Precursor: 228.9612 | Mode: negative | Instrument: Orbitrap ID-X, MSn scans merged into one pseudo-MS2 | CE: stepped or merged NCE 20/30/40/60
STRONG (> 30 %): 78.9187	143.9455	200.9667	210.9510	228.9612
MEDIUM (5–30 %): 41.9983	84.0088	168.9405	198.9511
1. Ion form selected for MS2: [M-H]-
2. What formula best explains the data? C7H7BrN2O2
3. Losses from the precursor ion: H2O (water) to 210.9510; CO (carbon monoxide) to 200.9667; CH2O (formaldehyde) to 198.9511
4. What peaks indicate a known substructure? 78.9187 = bromide; 41.9983 = cyanate
5. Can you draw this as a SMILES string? O=C1NCC(O)n2cc(Br)cc21
6. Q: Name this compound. Mukanadin C
7. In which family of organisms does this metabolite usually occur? Agelasidae
